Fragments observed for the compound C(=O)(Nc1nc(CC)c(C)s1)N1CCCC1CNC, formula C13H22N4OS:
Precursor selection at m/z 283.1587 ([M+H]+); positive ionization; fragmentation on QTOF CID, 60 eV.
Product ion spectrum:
High, >30%: 84.081 [C5H10N+]	126.025 [C5H6N2S+]	154.020 [C6H6N2OS+]	169.044 [C7H9N2OS+]. Mid, 5-30%: 84.999	99.027	128.041 [C5H8N2S+]	141.012 [C5H5N2OS+]	141.049 [C6H9N2S+]	142.033. Low, <5%: 82.066 [C5H8N+]	85.970	101.042	143.064 [C6H11N2S+]	153.013 [C6H5N2OS+].
Collision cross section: 166.5
